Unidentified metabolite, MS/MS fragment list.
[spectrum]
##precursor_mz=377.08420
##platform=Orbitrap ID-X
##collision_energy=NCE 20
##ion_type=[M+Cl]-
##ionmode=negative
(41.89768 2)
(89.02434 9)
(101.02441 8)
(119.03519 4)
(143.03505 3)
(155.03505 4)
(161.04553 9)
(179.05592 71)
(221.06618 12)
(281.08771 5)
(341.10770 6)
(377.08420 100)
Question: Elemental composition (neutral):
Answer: C12H22O11
Question: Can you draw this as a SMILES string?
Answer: O=CC(O)C(O)C(O)C(O)COC1OC(CO)C(O)C(O)C1O
Question: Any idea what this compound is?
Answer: Melibiose, pure
